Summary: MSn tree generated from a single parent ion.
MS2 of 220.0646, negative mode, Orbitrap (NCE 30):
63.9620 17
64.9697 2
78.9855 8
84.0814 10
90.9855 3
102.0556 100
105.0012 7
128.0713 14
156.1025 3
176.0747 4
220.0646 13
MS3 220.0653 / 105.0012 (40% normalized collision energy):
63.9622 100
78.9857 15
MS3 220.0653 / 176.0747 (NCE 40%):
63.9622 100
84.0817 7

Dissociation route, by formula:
C8H14NO4S-, minus C5H9NO2 gives C3H5O2S-
C8H14NO4S-, minus CO2 gives C7H14NO2S-
Question: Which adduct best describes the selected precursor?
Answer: [M-H]-
Question: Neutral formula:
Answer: C8H15NO4S
Question: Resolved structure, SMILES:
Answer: CC(C)(C(=O)O)N1CCS(=O)(=O)CC1
